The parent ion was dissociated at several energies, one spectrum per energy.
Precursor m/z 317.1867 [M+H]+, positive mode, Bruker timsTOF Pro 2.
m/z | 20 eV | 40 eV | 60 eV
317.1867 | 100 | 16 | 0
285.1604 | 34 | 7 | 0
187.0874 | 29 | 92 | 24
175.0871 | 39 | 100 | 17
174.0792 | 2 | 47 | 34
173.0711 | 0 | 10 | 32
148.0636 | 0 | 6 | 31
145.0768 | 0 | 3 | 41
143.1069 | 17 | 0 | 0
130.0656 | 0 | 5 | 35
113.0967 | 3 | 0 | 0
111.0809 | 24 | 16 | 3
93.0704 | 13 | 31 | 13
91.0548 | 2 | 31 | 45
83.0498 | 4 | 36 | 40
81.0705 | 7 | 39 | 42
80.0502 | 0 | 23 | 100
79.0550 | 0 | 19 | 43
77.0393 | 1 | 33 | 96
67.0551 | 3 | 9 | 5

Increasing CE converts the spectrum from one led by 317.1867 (C18H25N2O3+) to one led by 80.0502 (C5H6N+).
Formula	C18H24N2O3
Smiles	C1(C(COC)Nc2ccc3nc(C4CC4)oc3c2)CCOCC1
